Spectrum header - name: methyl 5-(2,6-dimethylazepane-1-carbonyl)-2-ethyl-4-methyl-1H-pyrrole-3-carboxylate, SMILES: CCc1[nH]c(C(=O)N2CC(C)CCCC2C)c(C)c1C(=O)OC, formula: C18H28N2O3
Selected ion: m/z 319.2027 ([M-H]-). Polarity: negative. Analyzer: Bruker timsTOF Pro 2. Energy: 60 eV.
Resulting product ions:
```text
(259.1811, 0.81)
(166.0868, 0.09)
(165.0790, 0.20)
(151.0625, 0.05)
(136.0768, 0.07)
(135.0697, 0.03)
(134.0609, 0.17)
(133.0533, 0.04)
(121.0540, 0.07)
(107.0744, 0.03)
(106.0655, 1.00)
```
